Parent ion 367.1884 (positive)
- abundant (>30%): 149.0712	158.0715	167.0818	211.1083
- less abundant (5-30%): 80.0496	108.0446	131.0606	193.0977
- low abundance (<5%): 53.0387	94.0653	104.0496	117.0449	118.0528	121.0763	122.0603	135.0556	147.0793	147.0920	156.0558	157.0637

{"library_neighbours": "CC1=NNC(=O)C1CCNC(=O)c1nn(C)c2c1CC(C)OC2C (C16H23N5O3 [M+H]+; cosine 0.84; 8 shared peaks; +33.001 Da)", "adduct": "[M+H]+", "formula": "C19H22N6O2", "smiles": "CC1Cc2c(C(=O)NCc3cccnc3-n3ccnc3)nn(C)c2C(C)O1", "instrument": "Orbitrap ID-X", "collision_energy": "60% (normalized)"}
